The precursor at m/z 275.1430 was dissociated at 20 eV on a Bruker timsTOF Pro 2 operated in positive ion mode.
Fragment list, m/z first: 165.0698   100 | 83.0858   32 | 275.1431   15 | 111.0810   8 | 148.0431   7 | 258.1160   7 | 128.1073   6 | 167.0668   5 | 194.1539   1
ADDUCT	[M+H]+
FORMULA	C12H22N2O3S
SMILES	NS(=O)(=O)CC1CCCN1C(=O)C1CCCCC1
NAME	(1-cyclohexanecarbonylpyrrolidin-2-yl)methanesulfonamide
